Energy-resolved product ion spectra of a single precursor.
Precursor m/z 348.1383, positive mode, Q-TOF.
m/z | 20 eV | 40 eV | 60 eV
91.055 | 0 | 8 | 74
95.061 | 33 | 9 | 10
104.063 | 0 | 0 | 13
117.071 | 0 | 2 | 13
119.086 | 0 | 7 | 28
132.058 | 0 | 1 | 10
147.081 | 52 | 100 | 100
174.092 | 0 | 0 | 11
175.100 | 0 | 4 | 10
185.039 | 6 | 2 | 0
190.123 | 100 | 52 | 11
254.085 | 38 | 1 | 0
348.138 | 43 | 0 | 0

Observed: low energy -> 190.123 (C12H16NO+) base peak; high energy -> 147.081 (C10H11O+) base peak.
{"adduct": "[M+H]+", "fragments": "254.085 C12H16NO3S+; 190.123 C12H16NO+; 174.092 C11H12NO+; 147.081 C10H11O+; 119.086 C9H11+; 117.071 C9H9+; 104.063 C8H8+; 95.061 C5H7N2+", "formula": "C17H21N3O3S", "smiles": "c1ccnc(NS(=O)(=O)CCNC(=O)c2ccc(C(C)C)cc2)c1"}
